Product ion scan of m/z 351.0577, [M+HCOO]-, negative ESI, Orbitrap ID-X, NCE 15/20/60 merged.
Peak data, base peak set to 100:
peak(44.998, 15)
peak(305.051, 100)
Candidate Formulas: C15H15ClN2OS (+0.4 ppm), C13H8F6N2 (+1.1 ppm), C11H5F3N8 (+1.9 ppm), C12H13ClF2N2O3 (+4.0 ppm), C13H20ClO2PS (-5.0 ppm); 35 CHNOPSFCl formulas within 5 ppm
Formula: C15H15ClN2OS
Fragments: 305.051 C15H14ClN2OS-
Neutral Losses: CH2O2 (formic acid from the adduct) to 305.051
Name: N-(3-chlorophenyl)-3-(thiophen-3-yl)pyrrolidine-1-carboxamide
Smiles: c1(C2CCN(C(=O)Nc3cccc(Cl)c3)C2)ccsc1
